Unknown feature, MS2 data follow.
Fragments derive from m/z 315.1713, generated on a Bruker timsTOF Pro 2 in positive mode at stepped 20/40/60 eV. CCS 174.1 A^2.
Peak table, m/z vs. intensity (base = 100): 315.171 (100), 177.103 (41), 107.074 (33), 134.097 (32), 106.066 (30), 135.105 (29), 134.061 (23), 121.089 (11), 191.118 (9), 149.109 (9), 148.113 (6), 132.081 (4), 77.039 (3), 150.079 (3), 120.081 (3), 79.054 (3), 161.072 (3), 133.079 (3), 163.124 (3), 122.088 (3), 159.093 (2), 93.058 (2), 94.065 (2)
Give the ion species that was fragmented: [M+H]+
Q: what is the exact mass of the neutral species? 314.1630
Identify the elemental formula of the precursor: C18H23N2O3+
Fragmentation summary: 191.118 C11H15N2O+, 177.103 C10H13N2O+, 135.105 C9H13N+, 134.097 C9H12N+, 134.061 C8H8NO+, 121.089 C8H11N+, 107.074 C7H9N+, 106.066 C7H8N+
Which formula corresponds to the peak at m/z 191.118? C11H15N2O+
Mass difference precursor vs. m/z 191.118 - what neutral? C7H8O2
Are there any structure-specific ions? 77.039 = phenyl
What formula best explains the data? C18H22N2O3
RDBE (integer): 9
Functional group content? amide, methoxy, benzene ring, pyridine
What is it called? N-[2-(2-methoxyphenoxy)propyl]-2,6-dimethylpyridine-3-carboxamide
Molecular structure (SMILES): COc1ccccc1OC(C)CNC(=O)c1ccc(C)nc1C
